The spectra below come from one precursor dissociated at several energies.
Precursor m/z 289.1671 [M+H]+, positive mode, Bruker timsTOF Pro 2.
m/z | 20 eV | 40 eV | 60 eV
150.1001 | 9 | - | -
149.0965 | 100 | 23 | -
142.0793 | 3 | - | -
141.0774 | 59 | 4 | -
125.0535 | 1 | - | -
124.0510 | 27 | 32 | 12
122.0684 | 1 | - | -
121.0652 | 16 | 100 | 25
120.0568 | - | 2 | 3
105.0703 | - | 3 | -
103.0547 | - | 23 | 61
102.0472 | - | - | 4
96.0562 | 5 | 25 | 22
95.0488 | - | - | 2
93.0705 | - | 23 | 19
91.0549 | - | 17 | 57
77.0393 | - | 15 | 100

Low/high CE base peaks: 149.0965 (C10H13O+) / 77.0393 (C6H5+).
FRAGMENTS	149.0965 C10H13O+, 141.0774 C5H9N4O+, 124.0510 C5H6N3O+, 121.0652 C8H9O+, 103.0547 C8H7+, 96.0562 C4H6N3+, 93.0705 C7H9+, 91.0549 C7H7+
FORMULA	C15H20N4O2
SMILES	CCOc1cccc(C(C)NC(=O)Cc2nc(C)n[nH]2)c1
